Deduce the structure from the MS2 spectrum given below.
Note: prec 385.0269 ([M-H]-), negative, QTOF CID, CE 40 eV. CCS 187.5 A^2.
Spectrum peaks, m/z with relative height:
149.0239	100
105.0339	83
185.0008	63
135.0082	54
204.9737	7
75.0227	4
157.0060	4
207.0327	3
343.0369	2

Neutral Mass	386.0339
Precursor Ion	C15H14ClN2O6S-
Formula	C15H15ClN2O6S
Rdbe	9
Smiles	COc1cc(S(=O)(=O)Nc2c(C)noc2C2CC2)c(Cl)cc1C(=O)O
